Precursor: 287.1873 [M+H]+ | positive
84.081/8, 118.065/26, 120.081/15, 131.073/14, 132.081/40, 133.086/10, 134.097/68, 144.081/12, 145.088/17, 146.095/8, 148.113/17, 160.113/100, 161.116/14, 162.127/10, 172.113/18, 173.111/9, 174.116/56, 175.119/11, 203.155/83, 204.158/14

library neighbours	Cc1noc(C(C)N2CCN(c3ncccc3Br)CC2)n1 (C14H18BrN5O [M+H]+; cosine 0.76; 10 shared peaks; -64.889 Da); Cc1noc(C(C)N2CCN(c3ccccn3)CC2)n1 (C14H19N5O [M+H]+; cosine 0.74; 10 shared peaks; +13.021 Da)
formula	C16H22N4O
rdbe	8
smiles	c12ccccc1CN(Cc1nnc(C)o1)C(CC)CN2C
instrument	Bruker timsTOF Pro 2
collision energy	40 eV
ccs	164.5
